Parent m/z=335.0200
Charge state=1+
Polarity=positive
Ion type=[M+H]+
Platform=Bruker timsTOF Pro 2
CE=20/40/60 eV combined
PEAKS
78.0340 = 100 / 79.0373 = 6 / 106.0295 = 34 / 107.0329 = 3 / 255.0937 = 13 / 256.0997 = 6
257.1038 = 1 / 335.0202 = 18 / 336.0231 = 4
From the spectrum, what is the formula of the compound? C15H12BrFN2O
What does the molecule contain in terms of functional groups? amide, benzene ring, pyridine, aryl fluoride, aryl bromide
Structure, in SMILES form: O=C(c1ccccn1)N1CCCc2c(F)cc(Br)cc21
